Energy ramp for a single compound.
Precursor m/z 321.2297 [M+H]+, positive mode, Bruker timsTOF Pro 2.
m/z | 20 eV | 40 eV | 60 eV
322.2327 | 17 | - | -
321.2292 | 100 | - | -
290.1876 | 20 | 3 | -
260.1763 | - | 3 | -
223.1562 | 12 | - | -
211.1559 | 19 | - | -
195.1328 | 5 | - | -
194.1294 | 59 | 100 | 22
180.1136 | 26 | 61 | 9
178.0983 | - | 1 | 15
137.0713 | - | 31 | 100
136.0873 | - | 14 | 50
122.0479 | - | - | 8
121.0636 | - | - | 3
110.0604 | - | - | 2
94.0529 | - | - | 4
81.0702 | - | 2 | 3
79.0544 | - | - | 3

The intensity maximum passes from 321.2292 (C17H29N4O2+) at low energy to 137.0713 (C7H9N2O+) at high energy.
FRAGMENTS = 290.1876 C16H24N3O2+; 223.1562 C11H19N4O+; 211.1559 C10H19N4O+; 194.1294 C10H16N3O+; 180.1136 C9H14N3O+; 178.0983 C9H12N3O+; 137.0713 C7H9N2O+; 136.0873 C7H10N3+
FORMULA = C17H28N4O2
SMILES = CC(C)c1cc(C(=O)N2CCN(C)C3(CCOCC3)CC2)n[nH]1
